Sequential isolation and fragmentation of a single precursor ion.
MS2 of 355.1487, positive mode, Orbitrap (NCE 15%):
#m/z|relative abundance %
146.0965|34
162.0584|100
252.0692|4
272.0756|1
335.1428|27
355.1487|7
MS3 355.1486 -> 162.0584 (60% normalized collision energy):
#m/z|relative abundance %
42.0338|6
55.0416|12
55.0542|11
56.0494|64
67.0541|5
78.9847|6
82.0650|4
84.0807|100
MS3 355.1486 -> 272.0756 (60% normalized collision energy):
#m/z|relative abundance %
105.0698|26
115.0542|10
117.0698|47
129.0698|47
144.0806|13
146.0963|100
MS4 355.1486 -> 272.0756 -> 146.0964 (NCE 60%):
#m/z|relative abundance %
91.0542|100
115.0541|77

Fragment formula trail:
C17H24FN2O3S+ -(C11H12FNO)-> C6H12NO2S+
Q: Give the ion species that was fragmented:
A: [M+H]+
Q: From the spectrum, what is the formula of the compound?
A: C17H23FN2O3S
Q: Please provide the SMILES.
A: CS(=O)(=O)N1CCCCC1C(=O)N1CCC(F)(c2ccccc2)C1
